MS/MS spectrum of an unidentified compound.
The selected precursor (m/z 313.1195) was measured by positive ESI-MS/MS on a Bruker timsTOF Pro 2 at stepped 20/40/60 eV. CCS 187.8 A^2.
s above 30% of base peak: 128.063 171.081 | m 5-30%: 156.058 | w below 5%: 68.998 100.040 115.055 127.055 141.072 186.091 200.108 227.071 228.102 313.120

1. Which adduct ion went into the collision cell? [M+H]+
2. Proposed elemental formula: C17H16N2O4
3. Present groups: amide; methoxy; benzene ring
4. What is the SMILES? c1(C(=O)NCc2ccc3cc(OC)ccc3c2)cc(=O)n(C)o1
